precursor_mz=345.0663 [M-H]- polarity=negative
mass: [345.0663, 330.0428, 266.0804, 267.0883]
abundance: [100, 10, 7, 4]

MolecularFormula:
C15H14N4O4S
Precursor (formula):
C15H13N4O4S-
Product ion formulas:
330.0428 C14H10N4O4S-, 267.0883 C14H11N4O2-, 266.0804 C14H10N4O2-
What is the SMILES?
c12ncc(NC(=O)c3cccc(NS(C)(=O)=O)c3)cc1c(C)no2
Which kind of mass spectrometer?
Orbitrap ID-X
CE:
NCE 20%
